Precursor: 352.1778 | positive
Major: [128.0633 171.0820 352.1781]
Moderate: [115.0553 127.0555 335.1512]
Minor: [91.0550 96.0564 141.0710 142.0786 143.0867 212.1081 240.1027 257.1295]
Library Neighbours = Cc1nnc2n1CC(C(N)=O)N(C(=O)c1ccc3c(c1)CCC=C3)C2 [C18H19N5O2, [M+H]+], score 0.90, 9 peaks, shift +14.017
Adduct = [M+H]+
Formula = C19H21N5O2
Smiles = Cc1nnc2n1CC(C(N)=O)N(C(=O)c1ccc(C3=CCCC3)cc1)C2
Name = 7-[4-(cyclopent-1-en-1-yl)benzoyl]-3-methyl-5H,6H,7H,8H-[1,2,4]triazolo[4,3-a]pyrazine-6-carboxamide
Instrument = Bruker timsTOF Pro 2
Collision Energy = stepped 20/40/60 eV
Ccs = 192.5
